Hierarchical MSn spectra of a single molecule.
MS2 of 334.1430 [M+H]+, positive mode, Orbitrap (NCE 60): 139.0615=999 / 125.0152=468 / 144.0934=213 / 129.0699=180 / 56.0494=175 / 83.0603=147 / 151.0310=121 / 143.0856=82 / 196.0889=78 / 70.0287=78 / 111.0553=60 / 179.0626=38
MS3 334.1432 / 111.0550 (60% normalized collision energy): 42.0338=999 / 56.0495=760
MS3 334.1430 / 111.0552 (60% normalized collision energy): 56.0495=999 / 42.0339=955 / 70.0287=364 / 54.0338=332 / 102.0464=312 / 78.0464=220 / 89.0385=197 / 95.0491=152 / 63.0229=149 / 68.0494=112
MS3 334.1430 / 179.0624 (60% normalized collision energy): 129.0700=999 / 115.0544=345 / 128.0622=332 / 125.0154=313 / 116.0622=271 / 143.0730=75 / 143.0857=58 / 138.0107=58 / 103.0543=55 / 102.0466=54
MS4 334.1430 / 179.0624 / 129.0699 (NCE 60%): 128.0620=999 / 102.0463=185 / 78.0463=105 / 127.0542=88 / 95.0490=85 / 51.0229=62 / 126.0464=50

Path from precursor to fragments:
C16H21ClN5O+, minus C11H14ClN3 gives C5H7N2O+
C16H21ClN5O+, minus C11H14ClN3 gives C5H7N2O+
C16H21ClN5O+, minus C5H9N5O gives C11H12Cl+, minus CH3Cl gives C10H9+
What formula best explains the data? C16H20ClN5O. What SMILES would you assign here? Cc1c(NC(=O)N2CCC(c3ccc(Cl)cc3)CC2)nnn1C.
